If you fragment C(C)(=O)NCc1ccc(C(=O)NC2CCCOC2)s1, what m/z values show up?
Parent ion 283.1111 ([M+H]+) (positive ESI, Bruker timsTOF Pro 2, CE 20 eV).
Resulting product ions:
# Big peaks (over 30%)
182.0276 / 283.1115
# Mid-size peaks (5 to 30%)
184.0245 / 212.0747 / 224.0739
# Small peaks (up to 5%)
112.0215
Ion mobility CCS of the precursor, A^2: 167.1
